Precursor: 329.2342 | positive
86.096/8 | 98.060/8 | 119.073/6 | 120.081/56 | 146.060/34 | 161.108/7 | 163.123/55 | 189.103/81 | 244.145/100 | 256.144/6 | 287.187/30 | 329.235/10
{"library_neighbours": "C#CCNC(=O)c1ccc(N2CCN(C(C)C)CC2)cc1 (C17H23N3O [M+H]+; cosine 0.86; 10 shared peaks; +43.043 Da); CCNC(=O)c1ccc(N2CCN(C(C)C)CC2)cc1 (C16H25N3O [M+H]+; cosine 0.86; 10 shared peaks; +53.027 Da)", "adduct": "[M+H]+", "formula": "C19H28N4O", "precursor_ion": "C19H29N4O+", "smiles": "C1CN(C(C)C)CCN1c1ccc(C(=O)NCC(C)(C)C#N)cc1", "instrument": "Bruker timsTOF Pro 2", "collision_energy": "40 eV", "ccs": "198.5"}
